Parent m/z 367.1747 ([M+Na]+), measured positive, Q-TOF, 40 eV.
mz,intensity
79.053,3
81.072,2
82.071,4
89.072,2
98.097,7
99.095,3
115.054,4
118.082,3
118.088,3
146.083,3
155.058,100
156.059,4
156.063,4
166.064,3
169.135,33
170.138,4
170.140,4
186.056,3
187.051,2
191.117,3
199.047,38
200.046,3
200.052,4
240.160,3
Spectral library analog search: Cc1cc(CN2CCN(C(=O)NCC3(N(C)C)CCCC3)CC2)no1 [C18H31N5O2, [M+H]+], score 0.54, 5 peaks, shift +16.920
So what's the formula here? C18H24N4O3
Give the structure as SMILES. CCNC(=O)NC1CCC(OC(=O)c2cn3ccc(C)cc3n2)CC1
